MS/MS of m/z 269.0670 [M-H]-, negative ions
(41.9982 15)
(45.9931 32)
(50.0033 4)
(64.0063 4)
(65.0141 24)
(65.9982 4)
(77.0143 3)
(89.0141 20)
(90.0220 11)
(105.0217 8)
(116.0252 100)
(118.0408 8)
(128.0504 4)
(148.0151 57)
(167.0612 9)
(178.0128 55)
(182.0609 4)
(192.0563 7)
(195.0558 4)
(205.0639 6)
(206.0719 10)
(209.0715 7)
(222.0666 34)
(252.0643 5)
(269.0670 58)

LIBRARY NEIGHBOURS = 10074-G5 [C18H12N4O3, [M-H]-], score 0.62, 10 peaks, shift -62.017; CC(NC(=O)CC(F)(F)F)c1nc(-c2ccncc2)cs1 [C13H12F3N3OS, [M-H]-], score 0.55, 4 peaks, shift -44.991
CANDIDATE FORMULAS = C8H11ClN8O (-0.6 ppm), C12H14O7 (+1.2 ppm), C10H16F2O4S (+2.0 ppm), C11H12F2N4S (-3.0 ppm), C13H10N4O3 (-3.8 ppm); 15 CHNOPSFCl formulas within 5 ppm
FORMULA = C13H10N4O3
SMILES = O=[N+]([O-])c1ccc(NCc2ccccc2)c2nonc12
INSTRUMENT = Orbitrap ID-X
COLLISION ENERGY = merged NCE 20/30/60
